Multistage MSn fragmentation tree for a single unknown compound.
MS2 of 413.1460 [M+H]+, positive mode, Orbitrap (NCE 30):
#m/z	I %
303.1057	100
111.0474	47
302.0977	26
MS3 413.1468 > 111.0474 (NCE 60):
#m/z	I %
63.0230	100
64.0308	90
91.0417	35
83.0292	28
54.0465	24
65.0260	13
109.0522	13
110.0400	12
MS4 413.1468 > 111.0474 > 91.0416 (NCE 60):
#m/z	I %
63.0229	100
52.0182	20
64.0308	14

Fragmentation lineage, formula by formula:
C26H19F2N2O+ -(C20H13FNO)-> C6H6FN+ -(FH)-> C6H5N+
formula	C26H18F2N2O
smiles	O=C1c2ccccc2C(Cc2ccnc(F)c2)(Cc2ccnc(F)c2)c2ccccc21
